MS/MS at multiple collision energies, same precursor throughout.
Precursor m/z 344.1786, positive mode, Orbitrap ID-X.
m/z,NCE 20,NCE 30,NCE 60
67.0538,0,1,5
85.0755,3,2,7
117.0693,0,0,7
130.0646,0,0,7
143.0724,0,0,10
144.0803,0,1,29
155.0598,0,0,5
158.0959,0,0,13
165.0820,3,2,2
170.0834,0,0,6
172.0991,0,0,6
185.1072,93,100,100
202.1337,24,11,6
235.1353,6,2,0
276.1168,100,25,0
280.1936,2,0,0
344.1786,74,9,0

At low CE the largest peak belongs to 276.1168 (C14H18N3OS+); by high CE, 185.1072 (C12H13N2+) is largest.
{"adduct": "[M+H]+", "formula": "C19H25N3OS", "smiles": "c1cc(-c2cnn(C)c2)ccc1CCNC(=O)CSC1CCCC1"}
